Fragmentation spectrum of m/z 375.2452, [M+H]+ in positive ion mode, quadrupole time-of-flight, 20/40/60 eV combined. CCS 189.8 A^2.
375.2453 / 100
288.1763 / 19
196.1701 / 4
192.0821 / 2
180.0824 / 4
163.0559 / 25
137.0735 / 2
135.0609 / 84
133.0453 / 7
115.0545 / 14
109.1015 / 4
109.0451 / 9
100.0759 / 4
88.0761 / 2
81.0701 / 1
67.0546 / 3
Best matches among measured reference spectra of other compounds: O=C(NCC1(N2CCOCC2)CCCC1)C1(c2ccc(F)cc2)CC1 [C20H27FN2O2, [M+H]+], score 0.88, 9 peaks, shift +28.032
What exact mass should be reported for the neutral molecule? 374.2370
So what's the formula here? C22H31FN2O2
Identify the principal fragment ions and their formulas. 288.1763 C18H23FNO+, 163.0559 C10H8FO+, 135.0609 C9H8F+, 115.0545 C9H7+, 109.0451 C7H6F+
Which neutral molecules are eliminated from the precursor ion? C4H9NO (morpholine) to 288.1763
Functional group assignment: amide; tertiary amine; benzene ring; morpholine; aryl fluoride
Identify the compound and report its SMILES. O=C(NCC1(CN2CCOCC2)CCCCC1)C1(c2cccc(F)c2)CC1
